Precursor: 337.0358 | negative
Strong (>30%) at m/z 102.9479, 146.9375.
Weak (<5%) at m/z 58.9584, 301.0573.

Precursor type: [M-H]-
Elemental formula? C16H10ClF3N2O
Instrument: Orbitrap ID-X
Energy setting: 30% (normalized)
